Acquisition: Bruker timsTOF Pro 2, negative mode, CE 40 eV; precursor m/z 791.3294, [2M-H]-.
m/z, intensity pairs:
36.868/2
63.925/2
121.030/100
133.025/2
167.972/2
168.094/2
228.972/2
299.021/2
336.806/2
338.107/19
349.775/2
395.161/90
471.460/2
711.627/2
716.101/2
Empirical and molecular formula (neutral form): C22H24N2O5. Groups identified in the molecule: amide; lactam; phenol; benzene ring. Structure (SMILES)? CCOc1ccccc1N1CC(C(=O)N2CCOc3cc(O)ccc3C2)CC1=O. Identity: 1-(2-ethoxyphenyl)-4-(8-hydroxy-2,3,4,5-tetrahydro-1,4-benzoxazepine-4-carbonyl)pyrrolidin-2-one.
